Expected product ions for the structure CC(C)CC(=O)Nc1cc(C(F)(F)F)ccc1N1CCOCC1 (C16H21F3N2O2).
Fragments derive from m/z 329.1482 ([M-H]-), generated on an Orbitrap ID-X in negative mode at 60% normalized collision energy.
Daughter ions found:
(101.0601; 11.3)
(156.0259; 6.9)
(176.0319; 32.8)
(185.0322; 100.0)
(198.0399; 16.3)
(199.0478; 37.8)
(213.0635; 23.9)
